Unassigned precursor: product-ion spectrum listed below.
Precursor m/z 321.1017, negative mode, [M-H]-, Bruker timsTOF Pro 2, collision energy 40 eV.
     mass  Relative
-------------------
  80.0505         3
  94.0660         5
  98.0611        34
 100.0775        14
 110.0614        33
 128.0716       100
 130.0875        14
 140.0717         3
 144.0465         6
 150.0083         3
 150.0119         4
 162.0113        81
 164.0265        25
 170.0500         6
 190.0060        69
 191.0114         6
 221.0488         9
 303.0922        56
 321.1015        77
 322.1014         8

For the [M-H]- case the neutral comes to 321.1017 + 1.0073 = 322.1090 Da.
Taking C16H19ClN2O3 from the 59 candidates at 10 ppm (+1.7 ppm error, RDBE 8).
Annotated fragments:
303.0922 C16H16ClN2O2-, loss of water (H2O)
190.0060 C10H5ClNO-, loss of C6H13NO2
164.0265 C9H7ClN-, loss of C7H11NO3
162.0113 C9H5ClN-, loss of C7H13NO3
128.0716 C6H10NO2-, loss of C10H8ClNO
110.0614 C6H8NO-, loss of C10H10ClNO2
98.0611 C5H8NO-, loss of C11H10ClNO2
Output: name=2-(4-chloro-1H-indol-3-yl)-1-[3-hydroxy-3-(hydroxymethyl)piperidin-1-yl]ethan-1-one; formula=C16H19ClN2O3; smiles=O=C(Cc1c[nH]c2cccc(Cl)c12)N1CCCC(O)(CO)C1
Because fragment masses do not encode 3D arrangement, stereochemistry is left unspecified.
